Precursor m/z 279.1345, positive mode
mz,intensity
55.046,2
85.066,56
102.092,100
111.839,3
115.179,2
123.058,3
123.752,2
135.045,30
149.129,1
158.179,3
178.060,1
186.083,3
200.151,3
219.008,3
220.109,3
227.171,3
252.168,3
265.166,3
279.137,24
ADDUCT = [M+H]+
NEUTRAL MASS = 278.1267
FORMULA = C14H18N2O4
SMILES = O=C(NCc1ccc(C(=O)O)cc1)NC1CCCOC1
INSTRUMENT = Bruker timsTOF Pro 2
COLLISION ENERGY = stepped 20/40/60 eV
CCS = 241.2
